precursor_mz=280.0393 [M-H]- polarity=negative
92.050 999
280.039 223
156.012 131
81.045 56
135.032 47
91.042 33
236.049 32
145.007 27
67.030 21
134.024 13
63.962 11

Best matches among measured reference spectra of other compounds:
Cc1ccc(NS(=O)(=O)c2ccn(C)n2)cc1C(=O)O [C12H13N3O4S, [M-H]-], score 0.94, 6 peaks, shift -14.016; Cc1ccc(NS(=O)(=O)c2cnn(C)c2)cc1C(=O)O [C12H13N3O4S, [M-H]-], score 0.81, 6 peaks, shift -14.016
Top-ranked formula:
C11H11N3O4S
Degrees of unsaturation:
8
Structure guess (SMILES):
Cn1ccc(S(=O)(=O)Nc2cccc(C(=O)O)c2)n1
Which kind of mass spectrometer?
Orbitrap ID-X
CE:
30% (normalized)
